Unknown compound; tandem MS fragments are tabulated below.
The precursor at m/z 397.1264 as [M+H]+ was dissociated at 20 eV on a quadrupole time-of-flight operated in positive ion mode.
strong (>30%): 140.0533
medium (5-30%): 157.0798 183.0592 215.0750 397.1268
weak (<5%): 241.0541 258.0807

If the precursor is [M+H]+, then M = 397.1264 - 1.0073 = 396.1191 Da.
Of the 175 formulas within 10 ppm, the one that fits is C18H22ClFN4OS (+1.1 ppm, RDBE 9).
Main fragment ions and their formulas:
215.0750 C10H13ClFN2+, loss of C8H10N2OS
183.0592 C8H11N2OS+, loss of C10H12ClFN2
157.0798 C7H13N2S+, loss of C11H10ClFN2O
140.0533 C7H10NS+, loss of C11H13ClFN3O
Fragmentation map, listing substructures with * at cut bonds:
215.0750 *NC1CCN(c2ccc(Cl)c(F)c2)C1
183.0592 *C(=O)NC(C)(C)c1ncc(C)s1
157.0798 *NC(C)(C)c1ncc(C)s1
140.0533 *C(C)(C)c1ncc(C)s1
Answer: C18H22ClFN4OS, Cc1cnc(C(C)(C)NC(=O)NC2CCN(c3ccc(Cl)c(F)c3)C2)s1
